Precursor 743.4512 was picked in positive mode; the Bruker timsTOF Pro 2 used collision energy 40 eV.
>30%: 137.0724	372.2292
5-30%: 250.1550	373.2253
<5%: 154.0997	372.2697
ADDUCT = [2M+H]+
NEUTRAL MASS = 371.2209
FORMULA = C21H29N3O3
FRAGMENTS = 372.2292 C21H30N3O3+, 250.1550 C13H20N3O2+, 137.0724 C7H9N2O+
GROUPS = amide; benzene ring; pyrazole
SMILES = CCOc1ccc(C2(CNC(=O)c3cn(C)nc3CC)CCOCC2)cc1
